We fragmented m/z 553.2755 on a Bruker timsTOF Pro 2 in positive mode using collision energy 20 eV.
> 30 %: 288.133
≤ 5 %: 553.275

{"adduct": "[2M+Na]+", "neutral_mass": "265.1426", "formula": "C13H19N3O3", "precursor_ion": "C26H38N6NaO6+", "fragments": "288.133 C13H19N3NaO3+"}
